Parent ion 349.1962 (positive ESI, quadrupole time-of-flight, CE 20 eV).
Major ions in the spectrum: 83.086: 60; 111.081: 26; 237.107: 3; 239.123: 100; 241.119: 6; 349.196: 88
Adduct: [M+H]+
Formula: C16H29FN2O3S
Fragments: 239.123 C9H20FN2O2S+; 237.107 C9H18FN2O2S+; 111.081 C7H11O+; 83.086 C6H11+
Rdbe: 3
Name: 1-cyclohexanecarbonyl-4-(3-fluoro-2,2-dimethylpropanesulfonyl)piperazine
Smiles: CC(C)(CF)CS(=O)(=O)N1CCN(C(=O)C2CCCCC2)CC1
